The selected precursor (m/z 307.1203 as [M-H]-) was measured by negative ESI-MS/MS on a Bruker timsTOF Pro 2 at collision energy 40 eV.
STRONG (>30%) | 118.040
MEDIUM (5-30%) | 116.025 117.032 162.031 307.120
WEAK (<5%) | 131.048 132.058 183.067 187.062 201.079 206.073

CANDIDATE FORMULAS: C17H16N4O2 (+0.8 ppm), C14H20ClF3N2 (+2.8 ppm), C15H21N2O3P (-4.6 ppm), C10H13FN10O (+5.8 ppm), C11H18F2N4O4 (-6.6 ppm); 35 CHNOPSFCl formulas within 10 ppm
FORMULA: C17H16N4O2
SMILES: O=C(c1ccc2nc[nH]c2n1)N1CCOC(c2ccccc2)C1
